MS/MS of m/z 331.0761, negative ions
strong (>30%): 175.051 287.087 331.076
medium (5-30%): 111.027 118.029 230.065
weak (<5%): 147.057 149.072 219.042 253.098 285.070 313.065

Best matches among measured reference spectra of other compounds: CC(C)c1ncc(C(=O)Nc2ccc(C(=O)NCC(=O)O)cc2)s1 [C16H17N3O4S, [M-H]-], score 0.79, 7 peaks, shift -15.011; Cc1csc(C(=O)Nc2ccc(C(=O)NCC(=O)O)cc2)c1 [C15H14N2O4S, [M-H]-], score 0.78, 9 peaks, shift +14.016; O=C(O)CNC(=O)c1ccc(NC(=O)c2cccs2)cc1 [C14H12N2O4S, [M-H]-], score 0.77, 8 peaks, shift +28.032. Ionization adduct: [M-H]-. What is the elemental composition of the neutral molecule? C16H16N2O4S. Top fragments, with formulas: 287.087 C15H15N2O2S-; 285.070 C15H13N2O2S-; 230.065 C13H12NOS-; 219.042 C10H7N2O4-; 175.051 C9H7N2O2-; 118.029 C7H4NO-; 111.027 C6H7S-. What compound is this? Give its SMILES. Cc1cc(C(=O)Nc2cccc(C(=O)NCC(=O)O)c2)sc1C. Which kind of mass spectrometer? Bruker timsTOF Pro 2. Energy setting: 20 eV. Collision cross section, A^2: 183.2.
